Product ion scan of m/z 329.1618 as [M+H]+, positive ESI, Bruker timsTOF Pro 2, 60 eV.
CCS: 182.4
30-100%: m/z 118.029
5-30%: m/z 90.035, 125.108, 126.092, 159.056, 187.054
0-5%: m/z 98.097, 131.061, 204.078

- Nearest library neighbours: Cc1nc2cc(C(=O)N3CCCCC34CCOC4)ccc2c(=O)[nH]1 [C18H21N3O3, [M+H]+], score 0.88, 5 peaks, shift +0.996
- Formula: C17H20N4O3
- Translate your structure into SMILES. Cc1nc2cc(C(=O)NC(C)CN3CCCC3=O)ccc2c(=O)[nH]1
